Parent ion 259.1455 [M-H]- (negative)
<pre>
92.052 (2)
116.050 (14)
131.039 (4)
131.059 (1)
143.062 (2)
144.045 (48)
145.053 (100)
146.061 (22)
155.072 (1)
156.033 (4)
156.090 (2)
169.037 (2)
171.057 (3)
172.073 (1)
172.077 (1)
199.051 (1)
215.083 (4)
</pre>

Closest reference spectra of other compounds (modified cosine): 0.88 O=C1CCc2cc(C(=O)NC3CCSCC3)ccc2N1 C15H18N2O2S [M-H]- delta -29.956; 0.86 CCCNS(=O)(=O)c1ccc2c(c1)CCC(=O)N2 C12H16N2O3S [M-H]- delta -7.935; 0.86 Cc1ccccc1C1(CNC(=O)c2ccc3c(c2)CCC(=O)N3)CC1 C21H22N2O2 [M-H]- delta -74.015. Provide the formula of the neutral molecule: C15H20N2O2. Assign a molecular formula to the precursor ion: C15H19N2O2-. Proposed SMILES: CCC(CC)NC(=O)c1ccc2c(c1)CCC(=O)N2. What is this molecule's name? 2-oxo-N-(pentan-3-yl)-1,2,3,4-tetrahydroquinoline-6-carboxamide. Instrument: Bruker timsTOF Pro 2. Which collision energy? 60 eV. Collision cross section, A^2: 172.8.
